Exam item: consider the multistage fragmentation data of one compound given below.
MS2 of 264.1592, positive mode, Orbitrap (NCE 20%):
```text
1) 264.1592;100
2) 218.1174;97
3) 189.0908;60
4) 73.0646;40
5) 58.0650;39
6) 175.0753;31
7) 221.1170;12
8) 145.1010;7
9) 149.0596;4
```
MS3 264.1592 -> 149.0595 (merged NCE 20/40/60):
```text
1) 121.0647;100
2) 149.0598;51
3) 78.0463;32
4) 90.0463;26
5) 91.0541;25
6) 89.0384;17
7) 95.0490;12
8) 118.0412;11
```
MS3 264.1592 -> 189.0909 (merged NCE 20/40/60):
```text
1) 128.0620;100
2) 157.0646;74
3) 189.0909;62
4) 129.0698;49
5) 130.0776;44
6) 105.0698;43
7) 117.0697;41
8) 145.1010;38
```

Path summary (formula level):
C15H22NO3+ -(C6H13NO)-> C9H9O2+
C15H22NO3+ -(C3H9NO)-> C12H13O2+
Q: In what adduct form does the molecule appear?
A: [M+H]+
Q: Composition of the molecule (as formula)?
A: C15H21NO3
Q: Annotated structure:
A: O=C(OC)c1ccc(C2CC(OCC)CCN2)cc1
